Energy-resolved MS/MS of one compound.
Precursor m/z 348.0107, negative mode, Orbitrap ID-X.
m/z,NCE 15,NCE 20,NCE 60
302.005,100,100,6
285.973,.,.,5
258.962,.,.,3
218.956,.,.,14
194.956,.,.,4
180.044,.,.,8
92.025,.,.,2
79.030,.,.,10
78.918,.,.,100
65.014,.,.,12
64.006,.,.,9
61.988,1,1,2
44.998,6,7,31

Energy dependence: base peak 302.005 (C12H9BrN5-) at low CE -> 78.918 (Br-) at high CE.
Ionized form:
[M+HCOO]-
Elemental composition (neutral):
C12H10BrN5
Which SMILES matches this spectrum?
CNc1ncnc2c1cnn2-c1cccc(Br)c1
